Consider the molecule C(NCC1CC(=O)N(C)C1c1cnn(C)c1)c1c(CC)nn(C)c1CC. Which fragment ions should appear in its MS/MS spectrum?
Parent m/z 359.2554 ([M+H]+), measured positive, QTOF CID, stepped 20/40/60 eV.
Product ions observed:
HIGH (30-100%) | 139.124 [C8H15N2+], 151.124 [C9H15N2+]
MID (5-30%) | 123.091 [C7H11N2+], 136.097 [C8H12N2+]
LOW (0-5%) | 135.090 [C8H11N2+], 152.122
Ion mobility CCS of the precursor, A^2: 259.2
